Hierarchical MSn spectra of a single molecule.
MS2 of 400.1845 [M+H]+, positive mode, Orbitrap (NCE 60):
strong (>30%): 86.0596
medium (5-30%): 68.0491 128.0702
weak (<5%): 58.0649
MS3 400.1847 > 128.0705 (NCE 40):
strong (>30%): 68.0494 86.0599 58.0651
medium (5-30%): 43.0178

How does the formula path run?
C19H25F3N3O3+ -(C13H15F3N2O)-> C6H10NO2+
FORMULA	C19H24F3N3O3
SMILES	C1C(c2ccccc2)C(NC(=O)C2CC(O)CN2C(C)=O)CN1CC(F)(F)F
